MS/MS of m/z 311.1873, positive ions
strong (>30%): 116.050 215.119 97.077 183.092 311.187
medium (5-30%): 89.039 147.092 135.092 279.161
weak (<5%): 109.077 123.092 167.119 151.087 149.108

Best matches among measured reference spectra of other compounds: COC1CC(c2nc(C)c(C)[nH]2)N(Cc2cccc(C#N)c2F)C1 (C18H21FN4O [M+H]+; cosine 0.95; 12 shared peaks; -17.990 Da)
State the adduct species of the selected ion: [M+H]+
MONOISOTOPIC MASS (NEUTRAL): 310.1794
What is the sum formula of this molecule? C18H22N4O
Major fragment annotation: 215.119 C13H15N2O+, 183.092 C12H11N2+, 116.050 C8H6N+, 97.077 C5H9N2+, 89.039 C7H5+
Top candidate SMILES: c1cc(C#N)ccc1CN1CC(OC)CC1c1nc(C)c(C)[nH]1
Instrument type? Bruker timsTOF Pro 2
Which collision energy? stepped 20/40/60 eV
CCS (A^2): 171.7
